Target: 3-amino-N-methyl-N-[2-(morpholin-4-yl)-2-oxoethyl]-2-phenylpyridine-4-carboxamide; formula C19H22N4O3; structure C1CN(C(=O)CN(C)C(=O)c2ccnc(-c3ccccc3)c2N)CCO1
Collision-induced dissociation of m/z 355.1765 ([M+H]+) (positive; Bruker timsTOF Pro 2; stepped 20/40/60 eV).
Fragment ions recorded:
- DOMINANT: 355.1813
- INTERMEDIATE: 142.0652,154.0664,168.0697,169.0772,197.0712
- MINOR: 88.0756,115.0548,161.0959,240.1142,243.1201
CCS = 189.1
